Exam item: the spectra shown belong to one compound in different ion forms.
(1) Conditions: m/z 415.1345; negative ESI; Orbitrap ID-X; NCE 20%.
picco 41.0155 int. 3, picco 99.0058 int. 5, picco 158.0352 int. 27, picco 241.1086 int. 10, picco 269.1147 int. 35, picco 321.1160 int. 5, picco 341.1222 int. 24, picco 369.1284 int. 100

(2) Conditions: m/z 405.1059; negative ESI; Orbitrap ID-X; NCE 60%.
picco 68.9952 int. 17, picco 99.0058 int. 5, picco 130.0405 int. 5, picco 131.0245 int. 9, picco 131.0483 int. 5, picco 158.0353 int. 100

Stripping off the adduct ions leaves 370.1363 from 415.1345 as [M+HCOO]-; 370.1365 from 405.1059 as [M+Cl]-.
- What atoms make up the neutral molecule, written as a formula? C15H17F3N6O2
- Fragment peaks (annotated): from the [M+HCOO]- precursor, 369.1284 C15H16F3N6O2-; 269.1147 C13H13N6O-; 99.0058 C2H2F3O-
- Compound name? N-[4-(1H-1,2,3,4-tetrazol-1-yl)phenyl]-3-(2,2,2-trifluoroethoxy)piperidine-1-carboxamide
- Compound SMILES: O=C(Nc1ccc(-n2cnnn2)cc1)N1CCCC(OCC(F)(F)F)C1
